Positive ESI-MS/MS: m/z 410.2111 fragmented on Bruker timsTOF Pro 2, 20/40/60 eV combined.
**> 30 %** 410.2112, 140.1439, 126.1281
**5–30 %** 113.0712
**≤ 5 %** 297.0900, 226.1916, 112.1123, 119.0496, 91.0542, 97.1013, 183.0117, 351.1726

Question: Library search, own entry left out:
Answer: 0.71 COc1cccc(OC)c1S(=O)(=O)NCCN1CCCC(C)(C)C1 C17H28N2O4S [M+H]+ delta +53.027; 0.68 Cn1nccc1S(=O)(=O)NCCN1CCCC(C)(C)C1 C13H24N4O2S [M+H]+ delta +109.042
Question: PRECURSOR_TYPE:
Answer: [M+H]+
Question: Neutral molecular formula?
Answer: C20H31N3O4S
Question: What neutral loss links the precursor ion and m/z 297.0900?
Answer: C7H15N
Question: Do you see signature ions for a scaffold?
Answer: 91.0542 = benzyl/tropylium
Question: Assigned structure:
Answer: N1(CCN(CC(=O)NC)S(=O)(=O)c2cccc3c2OCC3)CCCC(C)(C)C1
Question: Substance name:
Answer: 2-{N-[2-(3,3-dimethylpiperidin-1-yl)ethyl]-2,3-dihydro-1-benzofuran-7-sulfonamido}-N-methylacetamide
